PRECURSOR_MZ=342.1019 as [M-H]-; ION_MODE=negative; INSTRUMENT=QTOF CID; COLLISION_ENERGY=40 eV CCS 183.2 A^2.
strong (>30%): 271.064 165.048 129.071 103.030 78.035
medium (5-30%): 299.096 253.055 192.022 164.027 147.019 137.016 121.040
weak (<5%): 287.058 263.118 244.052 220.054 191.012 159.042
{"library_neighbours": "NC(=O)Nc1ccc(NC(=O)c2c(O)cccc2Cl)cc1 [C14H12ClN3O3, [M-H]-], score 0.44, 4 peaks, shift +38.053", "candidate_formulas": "C18H18ClN3O2 (+1.2 ppm), C12H18F4N3O2P (+5.5 ppm), C13H18FN5O3S (-6.6 ppm), C11H14F5N5O2 (+7.0 ppm); 66 CHNOPSFCl formulas within 10 ppm", "formula": "C18H18ClN3O2", "neutral_losses": "CHNO (isocyanic acid) to 299.096", "smiles": "NC(=O)c1ncccc1C(=O)NCC1(c2ccc(Cl)cc2)CCC1"}
